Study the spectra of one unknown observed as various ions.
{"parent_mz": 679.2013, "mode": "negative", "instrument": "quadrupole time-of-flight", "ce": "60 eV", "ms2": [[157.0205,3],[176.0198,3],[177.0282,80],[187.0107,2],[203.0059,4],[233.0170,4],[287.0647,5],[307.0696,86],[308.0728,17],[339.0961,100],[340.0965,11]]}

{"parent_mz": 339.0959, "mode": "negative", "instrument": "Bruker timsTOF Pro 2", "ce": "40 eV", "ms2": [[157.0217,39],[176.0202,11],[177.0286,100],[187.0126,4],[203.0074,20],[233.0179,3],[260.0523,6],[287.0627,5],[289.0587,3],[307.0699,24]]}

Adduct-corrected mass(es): 340.1043 from 679.2013 as [2M-H]-; 340.1032 from 339.0959 as [M-H]-.
{"formula": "C16H15F3N2O3", "fragments": "from the [2M-H]- precursor, 339.0961 C16H14F3N2O3-, 307.0696 C15H10F3N2O2-, 177.0282 C6H4F3N2O-", "smiles": "COC(Cc1ccccc1)C(=O)Nc1cc(C(F)(F)F)c[nH]c1=O", "name": "2-methoxy-N-[2-oxo-5-(trifluoromethyl)-1,2-dihydropyridin-3-yl]-3-phenylpropanamide"}
